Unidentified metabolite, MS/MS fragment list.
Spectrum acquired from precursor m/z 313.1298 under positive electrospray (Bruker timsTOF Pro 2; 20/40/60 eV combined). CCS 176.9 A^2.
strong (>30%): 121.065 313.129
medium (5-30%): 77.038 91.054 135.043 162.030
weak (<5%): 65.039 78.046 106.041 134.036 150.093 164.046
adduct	[M+H]+
formula	C16H16N4O3
smiles	COc1cccc(CN(C)C(=O)c2cnc3[nH]c(=O)[nH]c3c2)c1
